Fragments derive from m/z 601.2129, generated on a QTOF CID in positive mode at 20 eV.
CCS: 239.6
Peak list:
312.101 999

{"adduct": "[2M+Na]+", "neutral_mass": "289.1114", "formula": "C16H16FNO3", "precursor_ion": "C32H32F2N2NaO6+"}
